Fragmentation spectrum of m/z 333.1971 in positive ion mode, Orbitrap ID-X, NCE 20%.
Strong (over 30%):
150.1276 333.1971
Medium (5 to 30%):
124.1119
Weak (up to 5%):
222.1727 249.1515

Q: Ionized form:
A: [M+H]+
Q: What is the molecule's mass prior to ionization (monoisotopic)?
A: 332.1900
Q: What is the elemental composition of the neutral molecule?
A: C19H25FN2O2
Q: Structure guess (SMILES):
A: CC(Oc1ccccc1F)C(=O)N1CC(N2CC3CCCC3C2)C1
